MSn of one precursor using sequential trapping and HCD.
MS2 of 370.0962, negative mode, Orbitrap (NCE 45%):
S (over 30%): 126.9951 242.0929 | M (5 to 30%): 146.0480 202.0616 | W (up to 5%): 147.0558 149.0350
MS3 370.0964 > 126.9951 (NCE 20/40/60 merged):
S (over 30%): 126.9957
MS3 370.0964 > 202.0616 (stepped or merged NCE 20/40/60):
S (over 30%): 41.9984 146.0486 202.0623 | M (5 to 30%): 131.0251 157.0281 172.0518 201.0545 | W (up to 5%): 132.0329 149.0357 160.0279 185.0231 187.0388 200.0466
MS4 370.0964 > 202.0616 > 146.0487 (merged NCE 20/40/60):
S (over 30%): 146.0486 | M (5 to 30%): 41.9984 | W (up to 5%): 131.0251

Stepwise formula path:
C19H17ClN3O3- -(C13H13N3O2)-> C6H4ClO-
C19H17ClN3O3- -(C9H9ClO)-> C10H8N3O2- -(C2H2NO)-> C8H6N2O-
Q: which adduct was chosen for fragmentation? [M-H]-. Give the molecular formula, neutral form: C19H18ClN3O3. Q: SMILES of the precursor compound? Cn1c(=O)[nH]c2cc(C(=O)N3CCC(Oc4ccccc4Cl)C3)ccc21.
